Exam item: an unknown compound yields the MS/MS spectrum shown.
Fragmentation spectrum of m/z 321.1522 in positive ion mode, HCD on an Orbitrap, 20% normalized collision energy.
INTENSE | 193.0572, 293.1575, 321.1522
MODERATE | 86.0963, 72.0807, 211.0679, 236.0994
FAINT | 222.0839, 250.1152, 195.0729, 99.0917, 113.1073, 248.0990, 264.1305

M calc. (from [M+H]+): 321.1522 - 1.0073 = 320.1449 Da
Taking C16H18F2N4O from the 19 candidates at 5 ppm (+0.2 ppm error, RDBE 9).
Going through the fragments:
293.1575 C15H19F2N4+, loss of carbon monoxide (CO)
236.0994 C12H12F2N3+, loss of C4H7NO
193.0572 C10H7F2N2+, loss of C6H12N2O
86.0963 C5H12N+, loss of C11H7F2N3O
72.0807 C4H10N+, loss of C12H9F2N3O
Fragment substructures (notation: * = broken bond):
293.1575 *CN(Cc1ccn(-c2c(F)cccc2F)n1)CC(C)N(*)C
236.0994 *CN(C*)Cc1ccn(-c2c(F)cccc2F)n1
193.0572 *Cc1ccn(-c2c(F)cccc2F)n1
72.0807 *CC(C)N(*)C
So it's CC1CN(Cc2ccn(-c3c(F)cccc3F)n2)CC(=O)N1C, which fits C16H18F2N4O.
